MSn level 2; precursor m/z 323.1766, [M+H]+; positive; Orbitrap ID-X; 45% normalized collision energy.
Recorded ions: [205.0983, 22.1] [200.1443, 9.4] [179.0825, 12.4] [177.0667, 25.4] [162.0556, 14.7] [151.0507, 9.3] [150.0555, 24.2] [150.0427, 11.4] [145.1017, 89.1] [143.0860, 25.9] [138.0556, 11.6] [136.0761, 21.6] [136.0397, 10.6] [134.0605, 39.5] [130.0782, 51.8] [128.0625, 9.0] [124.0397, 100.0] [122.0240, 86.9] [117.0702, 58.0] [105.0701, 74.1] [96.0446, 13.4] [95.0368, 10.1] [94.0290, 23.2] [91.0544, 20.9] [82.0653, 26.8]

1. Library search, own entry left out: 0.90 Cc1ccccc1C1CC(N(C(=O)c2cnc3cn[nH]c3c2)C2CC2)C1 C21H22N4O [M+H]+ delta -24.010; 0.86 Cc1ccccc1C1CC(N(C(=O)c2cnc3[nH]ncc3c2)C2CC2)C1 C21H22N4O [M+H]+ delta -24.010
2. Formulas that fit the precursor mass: C20H22N2O2 (+3.7 ppm), C12H27ClN6S (-4.1 ppm), C10H20F2N8O2 (+5.0 ppm), C15H28FO4P (-5.0 ppm); 15 CHNOPSFCl formulas within 5 ppm
3. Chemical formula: C20H22N2O2
4. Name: N-cyclopropyl-5-hydroxy-N-[3-(2-methylphenyl)cyclobutyl]pyridine-3-carboxamide
5. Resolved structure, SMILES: Cc1ccccc1C1CC(N(C(=O)c2cncc(O)c2)C2CC2)C1
